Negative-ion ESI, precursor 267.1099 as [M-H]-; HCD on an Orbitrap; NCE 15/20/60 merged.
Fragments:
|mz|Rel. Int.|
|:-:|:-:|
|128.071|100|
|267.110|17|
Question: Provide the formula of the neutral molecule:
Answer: C11H16N4O4
Question: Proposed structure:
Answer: Cc1noc(CNC(=O)N2CCCC(C(=O)O)C2)n1
